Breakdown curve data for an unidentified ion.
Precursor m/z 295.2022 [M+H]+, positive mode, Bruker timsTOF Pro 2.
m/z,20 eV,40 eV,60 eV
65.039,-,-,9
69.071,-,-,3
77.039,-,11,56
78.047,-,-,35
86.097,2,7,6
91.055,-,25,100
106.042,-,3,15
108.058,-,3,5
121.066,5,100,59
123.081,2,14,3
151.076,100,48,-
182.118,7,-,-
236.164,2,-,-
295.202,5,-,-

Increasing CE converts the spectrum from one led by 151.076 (C9H11O2+) to one led by 91.055 (C7H7+).
- Determine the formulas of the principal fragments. 151.076 C9H11O2+, 123.081 C8H11O+, 121.066 C8H9O+, 106.042 C7H6O+, 91.055 C7H7+, 78.047 C6H6+, 77.039 C6H5+
- Formula: C16H26N2O3
- Any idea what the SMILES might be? COc1ccc(OC)c(CN(C)C(=O)C(N)C(C)(C)C)c1
